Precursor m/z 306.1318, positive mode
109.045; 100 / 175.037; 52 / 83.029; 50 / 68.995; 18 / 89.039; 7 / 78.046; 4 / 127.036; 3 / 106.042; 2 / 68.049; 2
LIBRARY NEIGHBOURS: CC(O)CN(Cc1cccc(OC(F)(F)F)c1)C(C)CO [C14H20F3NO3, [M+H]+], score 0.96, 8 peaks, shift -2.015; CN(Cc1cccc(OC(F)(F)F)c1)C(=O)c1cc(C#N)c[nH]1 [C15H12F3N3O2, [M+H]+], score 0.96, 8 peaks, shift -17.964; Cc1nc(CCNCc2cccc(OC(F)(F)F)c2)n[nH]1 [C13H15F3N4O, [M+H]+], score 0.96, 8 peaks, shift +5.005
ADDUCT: [M+H]+
NEUTRAL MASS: 305.1239
FORMULA: C14H18F3NO3
PRECURSOR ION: C14H19F3NO3+
RDBE: 5
SMILES: c1ccc(OC(F)(F)F)cc1CN1CC(OC)CC1CO
NAME: [(2S,4S)-4-methoxy-1-{[3-(trifluoromethoxy)phenyl]methyl}pyrrolidin-2-yl]methanol
INSTRUMENT: Bruker timsTOF Pro 2
COLLISION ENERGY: 60 eV
CCS: 163.9
